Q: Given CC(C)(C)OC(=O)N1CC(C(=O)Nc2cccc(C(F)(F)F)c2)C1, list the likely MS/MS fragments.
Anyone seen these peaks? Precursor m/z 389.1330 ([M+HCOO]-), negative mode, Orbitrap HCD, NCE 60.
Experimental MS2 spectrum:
strong (>30%): 41.9980 [CNO-] 214.0476 243.0740
medium (5-30%): 160.0372
weak (<5%): 57.0340 [C3H5O-] 73.0653 [C4H9O-]
